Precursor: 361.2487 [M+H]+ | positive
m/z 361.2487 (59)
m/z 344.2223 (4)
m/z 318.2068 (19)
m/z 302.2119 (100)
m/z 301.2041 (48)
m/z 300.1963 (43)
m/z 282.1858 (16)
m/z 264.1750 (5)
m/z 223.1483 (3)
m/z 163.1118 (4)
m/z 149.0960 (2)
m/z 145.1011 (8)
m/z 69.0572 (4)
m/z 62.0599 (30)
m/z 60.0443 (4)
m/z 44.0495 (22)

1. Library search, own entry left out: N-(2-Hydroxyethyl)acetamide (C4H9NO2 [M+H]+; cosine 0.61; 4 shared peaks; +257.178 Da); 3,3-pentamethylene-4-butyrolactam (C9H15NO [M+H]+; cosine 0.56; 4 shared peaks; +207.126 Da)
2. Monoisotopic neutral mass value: 360.2413
3. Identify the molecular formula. C21H32N2O3
4. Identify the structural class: Steroids and steroid derivatives / Androstane steroids
5. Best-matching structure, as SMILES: C1(=NOCCN)CCC2(C)C(C1)C(=O)CC1C3CCC(=O)C3(C)CCC12
6. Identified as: Istaroxime
7. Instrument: Orbitrap ID-X
8. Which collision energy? NCE 20
